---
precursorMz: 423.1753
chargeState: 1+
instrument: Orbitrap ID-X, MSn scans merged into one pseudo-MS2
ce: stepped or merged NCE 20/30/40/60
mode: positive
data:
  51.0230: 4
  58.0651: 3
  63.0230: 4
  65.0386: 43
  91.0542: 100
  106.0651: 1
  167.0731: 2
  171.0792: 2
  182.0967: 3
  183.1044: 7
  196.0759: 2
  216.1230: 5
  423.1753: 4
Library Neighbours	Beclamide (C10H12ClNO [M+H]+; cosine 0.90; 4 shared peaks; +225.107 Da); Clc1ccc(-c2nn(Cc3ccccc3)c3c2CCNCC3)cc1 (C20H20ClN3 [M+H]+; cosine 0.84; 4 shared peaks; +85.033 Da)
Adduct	[M+H]+
Formula	C24H26N2O3S
Fragments	91.0542 C7H7+, 65.0386 C5H5+, 51.0230 C4H3+
Smiles	CCCCN(Cc1ccccc1)C(=O)c1ccc(S(=O)(=O)Nc2ccccc2)cc1
